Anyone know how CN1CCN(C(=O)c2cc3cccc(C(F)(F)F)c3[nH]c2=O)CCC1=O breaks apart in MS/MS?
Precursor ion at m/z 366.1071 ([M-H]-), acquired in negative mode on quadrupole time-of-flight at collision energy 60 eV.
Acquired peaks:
98.0037|4, 124.0194|12 C9H2N-, 144.0256|15, 152.0139|12 C10H2NO-, 164.0325|7, 172.0208|100 C10H3FNO-, 183.0304|20 C9H4F3N-, 184.0387|12 C9H5F3N-, 192.0272|82 C10H4F2NO-, 212.0336|89 C10H5F3NO-
225.0414|4, 263.0434|3 C13H6F3N2O-
CCS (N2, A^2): 182.0
